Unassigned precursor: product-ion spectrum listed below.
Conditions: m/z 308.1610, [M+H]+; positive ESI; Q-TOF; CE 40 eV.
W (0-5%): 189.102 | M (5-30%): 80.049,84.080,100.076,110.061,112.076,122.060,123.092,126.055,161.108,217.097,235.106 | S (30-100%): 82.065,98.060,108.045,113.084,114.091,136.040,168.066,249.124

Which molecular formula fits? C15H21N3O4
In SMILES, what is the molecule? CNC(=O)C1(COC)CCCN1C(=O)c1cc(C2CC2)no1
Best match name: 1-(3-cyclopropyl-1,2-oxazole-5-carbonyl)-2-(methoxymethyl)-N-methylpyrrolidine-2-carboxamide
